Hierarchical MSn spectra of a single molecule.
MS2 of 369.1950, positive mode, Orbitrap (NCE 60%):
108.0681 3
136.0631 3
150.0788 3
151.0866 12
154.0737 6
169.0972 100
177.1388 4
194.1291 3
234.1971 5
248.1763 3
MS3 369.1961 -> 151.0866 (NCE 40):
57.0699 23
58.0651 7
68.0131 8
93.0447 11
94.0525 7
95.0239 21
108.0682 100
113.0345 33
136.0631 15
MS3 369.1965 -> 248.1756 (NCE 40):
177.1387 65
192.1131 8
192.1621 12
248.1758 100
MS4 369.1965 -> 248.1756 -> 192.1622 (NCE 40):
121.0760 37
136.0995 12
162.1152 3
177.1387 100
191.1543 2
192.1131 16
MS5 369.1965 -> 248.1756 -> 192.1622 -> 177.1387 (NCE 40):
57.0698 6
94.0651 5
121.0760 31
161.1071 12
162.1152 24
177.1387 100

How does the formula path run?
C17H29N4O3S+ -(C9H18N2O2S)-> C8H11N2O+
C17H29N4O3S+ -(C3H7NO2S)-> C14H22N3O+
- Name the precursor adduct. [M+H]+
- Neutral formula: C17H28N4O3S
- Deduced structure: CN=S1(=O)CCC2(CC1)CN(C(=O)c1nc[nH]c1C(C)(C)C)CCO2
